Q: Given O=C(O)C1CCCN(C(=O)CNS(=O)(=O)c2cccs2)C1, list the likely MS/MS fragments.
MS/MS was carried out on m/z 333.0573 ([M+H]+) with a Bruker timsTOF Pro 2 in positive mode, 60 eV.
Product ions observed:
82.0661 8 C5H8N+
82.9959 23 C4H3S+
83.0744 10 C5H9N+
84.0813 78 C5H10N+
94.0655 14 C6H8N+
98.9902 53
112.0766 23 C6H10NO+
123.0920 7 C7H11N2+
124.0757 5 C7H10NO+
128.0727 4 C6H10NO2+
146.9575 100 C4H3O2S2+
152.0733 4
Collision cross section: 168.3
